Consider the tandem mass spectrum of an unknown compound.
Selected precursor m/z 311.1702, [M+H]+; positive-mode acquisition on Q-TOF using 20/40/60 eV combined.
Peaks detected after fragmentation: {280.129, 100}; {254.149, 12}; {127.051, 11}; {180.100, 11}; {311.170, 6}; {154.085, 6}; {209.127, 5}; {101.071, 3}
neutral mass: 310.1617
precursor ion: C12H22F3N4O2+
fragments: 280.129 C11H17F3N3O2+; 254.149 C10H19F3N3O+; 180.100 C8H13F3N+; 154.085 C6H11F3N+; 127.051 C5H7N2O2+
neutral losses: CH5N (methylamine) to 280.129
formula: C12H21F3N4O2
smiles: C1CN(CC(F)(F)F)CC(C)(C)N1CC(=O)NC(=O)NC
